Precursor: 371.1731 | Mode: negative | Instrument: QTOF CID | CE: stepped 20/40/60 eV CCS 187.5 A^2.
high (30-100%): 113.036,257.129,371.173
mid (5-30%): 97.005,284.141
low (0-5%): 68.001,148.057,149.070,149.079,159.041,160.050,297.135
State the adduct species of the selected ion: [M-H]-. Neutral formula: C19H24N4O4. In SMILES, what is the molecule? COCc1nc(C2CCCCCN2C(=O)c2cccc(NC(C)=O)c2)no1.
